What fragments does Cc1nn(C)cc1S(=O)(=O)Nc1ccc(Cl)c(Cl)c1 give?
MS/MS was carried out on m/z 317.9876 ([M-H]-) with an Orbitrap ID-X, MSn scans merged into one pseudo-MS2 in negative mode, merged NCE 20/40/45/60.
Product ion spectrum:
317.987 100 C11H10Cl2N3O2S-
95.061 63 C5H7N2-
208.968 27
158.964 20 C6H3Cl2N-
159.972 16 C6H4Cl2N-
65.014 13
172.991 10
95.025 5
137.015 4
126.022 3
99.011 2
94.053 2 C5H6N2-
166.041 2
